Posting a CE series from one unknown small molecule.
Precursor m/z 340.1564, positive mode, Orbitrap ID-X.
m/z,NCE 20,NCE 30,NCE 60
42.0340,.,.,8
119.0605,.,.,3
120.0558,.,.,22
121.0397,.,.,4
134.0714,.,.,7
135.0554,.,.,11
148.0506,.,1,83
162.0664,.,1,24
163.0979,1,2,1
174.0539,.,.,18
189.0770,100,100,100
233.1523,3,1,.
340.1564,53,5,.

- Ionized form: [M+H]+
- Top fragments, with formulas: 189.0770 C9H9N4O+; 174.0539 C8H6N4O+
- Deduce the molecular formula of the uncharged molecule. C18H18FN5O
- Give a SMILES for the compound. C1CC1c1cc(NC(=O)c2cn(C)nc2-c2cnn(C)c2)ccc1F
